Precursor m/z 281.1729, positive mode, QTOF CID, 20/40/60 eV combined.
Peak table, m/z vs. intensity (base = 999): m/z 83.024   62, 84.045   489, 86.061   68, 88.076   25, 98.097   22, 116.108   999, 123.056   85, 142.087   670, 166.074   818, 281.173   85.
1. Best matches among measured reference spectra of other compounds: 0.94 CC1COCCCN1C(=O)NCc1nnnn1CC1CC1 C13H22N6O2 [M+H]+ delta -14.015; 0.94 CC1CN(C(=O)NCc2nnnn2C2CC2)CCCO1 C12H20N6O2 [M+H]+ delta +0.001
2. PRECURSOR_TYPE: [M+H]+
3. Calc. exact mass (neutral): 280.1648
4. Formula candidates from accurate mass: C17H25FS (-1.7 ppm), C12H20N6O2 (+3.0 ppm), C12H28N2OS2 (+4.7 ppm), C7H21ClN10 (+6.1 ppm); 14 CHNOPSFCl formulas within 10 ppm
5. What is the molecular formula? C12H20N6O2
6. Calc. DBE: 6
7. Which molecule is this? N-[(1-cyclopropyl-1H-1,2,3,4-tetrazol-5-yl)methyl]-3-methyl-1,4-oxazepane-4-carboxamide
8. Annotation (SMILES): CC1COCCCN1C(=O)NCc1nnnn1C1CC1
